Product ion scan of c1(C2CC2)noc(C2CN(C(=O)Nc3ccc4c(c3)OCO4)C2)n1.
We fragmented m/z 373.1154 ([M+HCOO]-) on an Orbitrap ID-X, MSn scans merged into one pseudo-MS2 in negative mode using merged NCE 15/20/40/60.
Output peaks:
191.0462 = 100%; 327.1088 = 35%; 41.9984 = 32%; 132.0091 = 19%; 136.0404 = 19%; 164.0831 = 8%; 190.0623 = 6%
